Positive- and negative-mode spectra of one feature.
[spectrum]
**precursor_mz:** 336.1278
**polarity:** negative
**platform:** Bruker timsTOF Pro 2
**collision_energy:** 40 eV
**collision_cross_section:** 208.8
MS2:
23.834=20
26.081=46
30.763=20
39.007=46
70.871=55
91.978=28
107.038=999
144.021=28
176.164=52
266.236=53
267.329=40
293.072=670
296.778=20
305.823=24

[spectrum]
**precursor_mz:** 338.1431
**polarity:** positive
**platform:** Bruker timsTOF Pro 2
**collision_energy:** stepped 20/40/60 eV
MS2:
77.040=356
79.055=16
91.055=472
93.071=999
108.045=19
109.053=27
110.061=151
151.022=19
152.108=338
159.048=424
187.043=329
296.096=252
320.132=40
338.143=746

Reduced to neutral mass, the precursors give 337.1351 from 336.1278 as [M-H]-; 337.1358 from 338.1431 as [M+H]+.
Q: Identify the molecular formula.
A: C17H23NO4S
Q: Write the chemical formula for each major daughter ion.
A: from the [M-H]- precursor, 293.072 C14H15NO4S-, 107.038 C6H5NO-
Q: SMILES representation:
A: CC(C)Oc1ccc(NC(=O)C2CC23CCS(=O)(=O)CC3)cc1
